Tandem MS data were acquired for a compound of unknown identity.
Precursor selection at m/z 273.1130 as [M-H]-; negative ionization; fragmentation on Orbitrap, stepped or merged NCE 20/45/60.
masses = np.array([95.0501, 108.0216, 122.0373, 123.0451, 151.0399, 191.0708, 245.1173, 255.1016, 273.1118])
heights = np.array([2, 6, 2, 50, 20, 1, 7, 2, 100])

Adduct [M-H]- -> M = 273.1130 + 1.0073 = 274.1203 Da
5 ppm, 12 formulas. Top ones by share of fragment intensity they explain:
C16H18O4 -0.8 ppm, 100%
C11H19ClN4O2 +2.3 ppm, 100%
C10H19N4O3P +2.9 ppm, 100%
C9H18N6O2S -3.4 ppm, 67%
C9H15FN6O3 +4.8 ppm, 100%
Tied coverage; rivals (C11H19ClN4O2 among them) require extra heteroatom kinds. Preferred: C16H18O4, -0.8 ppm, RDBE 8.
With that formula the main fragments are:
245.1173 C15H17O3-, loss of carbon monoxide (CO)
151.0399 C8H7O3-, loss of C8H10O
123.0451 C7H7O2-, loss of C9H10O2
108.0216 C6H4O2-, loss of C10H13O2
All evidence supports C16H18O4 with the connectivity CC1=C(O)C(=O)C23CC(=O)CCC2C=CC(C)C3C1=O.
